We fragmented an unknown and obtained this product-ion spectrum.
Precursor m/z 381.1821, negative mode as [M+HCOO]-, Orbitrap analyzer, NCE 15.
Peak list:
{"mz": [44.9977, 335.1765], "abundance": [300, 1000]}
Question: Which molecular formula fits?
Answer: C21H24N2O2
Question: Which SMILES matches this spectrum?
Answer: CC(C)Oc1cccc(CN(C)C(=O)Cc2c[nH]c3ccccc23)c1
